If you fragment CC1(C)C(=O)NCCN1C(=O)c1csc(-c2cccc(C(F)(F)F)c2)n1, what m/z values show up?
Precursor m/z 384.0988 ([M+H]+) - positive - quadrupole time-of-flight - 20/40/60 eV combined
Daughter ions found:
intense: 299.049, 298.063, 356.105, 256.006, 255.020
moderate: 384.100, 112.077, 228.010, 172.038, 366.089, 274.015, 341.057
Collision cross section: 190.2
